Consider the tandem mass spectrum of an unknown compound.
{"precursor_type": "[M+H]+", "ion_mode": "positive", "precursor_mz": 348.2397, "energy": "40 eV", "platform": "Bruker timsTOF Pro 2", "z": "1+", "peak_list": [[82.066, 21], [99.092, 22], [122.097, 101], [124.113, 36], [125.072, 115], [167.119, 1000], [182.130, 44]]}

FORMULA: C18H29N5O2
SMILES: C1CC1N1CCC(CNC(=O)N2CCN(Cc3cc(C)no3)CC2)C1
NAME: N-[(1-cyclopropylpyrrolidin-3-yl)methyl]-4-[(3-methyl-1,2-oxazol-5-yl)methyl]piperazine-1-carboxamide
